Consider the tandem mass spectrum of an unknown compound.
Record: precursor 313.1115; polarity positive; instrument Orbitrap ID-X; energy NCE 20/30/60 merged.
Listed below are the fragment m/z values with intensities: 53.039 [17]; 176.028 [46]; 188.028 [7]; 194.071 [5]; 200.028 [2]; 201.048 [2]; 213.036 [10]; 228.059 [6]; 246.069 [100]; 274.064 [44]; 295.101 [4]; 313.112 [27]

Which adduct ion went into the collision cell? [M+H]+. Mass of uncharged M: 312.1045. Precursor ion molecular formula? C16H17N4OS+. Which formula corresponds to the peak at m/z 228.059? C12H10N3S+. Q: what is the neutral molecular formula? C16H16N4OS. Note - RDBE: 11. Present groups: amide; thiophene; pyrazole; pyrimidine. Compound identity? N-CYCLOPROPYL-7-ETHYL-2-(THIOPHEN-3-YL)PYRAZOLO[1,5-A]PYRIMIDINE-5-CARBOXAMIDE. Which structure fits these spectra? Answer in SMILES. CCc1cc(C(=O)NC2CC2)nc2cc(-c3ccsc3)nn12.
